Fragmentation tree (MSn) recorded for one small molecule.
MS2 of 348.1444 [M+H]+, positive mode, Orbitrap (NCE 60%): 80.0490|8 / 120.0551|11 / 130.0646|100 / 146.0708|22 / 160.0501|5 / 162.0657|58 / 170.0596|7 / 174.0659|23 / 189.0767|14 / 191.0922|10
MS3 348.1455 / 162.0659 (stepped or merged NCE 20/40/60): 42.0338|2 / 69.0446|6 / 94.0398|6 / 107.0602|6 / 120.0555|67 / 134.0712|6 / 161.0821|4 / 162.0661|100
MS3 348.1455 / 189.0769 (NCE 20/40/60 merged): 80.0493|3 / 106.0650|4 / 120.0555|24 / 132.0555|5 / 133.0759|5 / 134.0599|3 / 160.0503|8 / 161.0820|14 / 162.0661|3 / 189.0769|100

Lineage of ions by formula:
C19H18N5O2+, minus C11H10N2O gives C8H8N3O+
C19H18N5O2+, minus C10H9NO gives C9H9N4O+
1. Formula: C19H17N5O2
2. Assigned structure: O=C(Cc1c[nH]c2ccccc12)N1CCc2nc3cc[nH]n3c(=O)c2C1
